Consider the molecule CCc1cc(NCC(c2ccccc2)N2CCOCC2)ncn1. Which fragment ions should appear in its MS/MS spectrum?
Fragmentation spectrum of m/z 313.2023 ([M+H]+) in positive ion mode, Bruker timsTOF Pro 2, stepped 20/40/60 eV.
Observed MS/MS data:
|mass|norm. int.|
|:---|:---|
|77.0398|4|
|91.0550|3|
|103.0552|18|
|105.0709|4|
|130.0663|2|
|143.0737|3|
|144.0816|6|
|167.0738|12|
|176.1076|2|
|182.0969|10|
|183.0947|2|
|190.1236|39|
|199.1239|22|
|211.1114|3|
|226.1344|100|
|313.2028|53|
